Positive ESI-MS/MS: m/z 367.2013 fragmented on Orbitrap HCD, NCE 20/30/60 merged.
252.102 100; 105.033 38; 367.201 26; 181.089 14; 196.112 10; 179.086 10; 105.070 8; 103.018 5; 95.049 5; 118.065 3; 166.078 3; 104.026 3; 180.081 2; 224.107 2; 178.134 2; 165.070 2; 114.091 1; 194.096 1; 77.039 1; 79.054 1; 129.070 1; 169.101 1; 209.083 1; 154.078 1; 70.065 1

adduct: [M+H]+
formula: C22H26N2O3
diagnostic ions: 105.033 = benzoyl
smiles: COCC1CCN(C(=O)c2ccc(C(=O)NCc3cccc(C)c3)cc2)C1
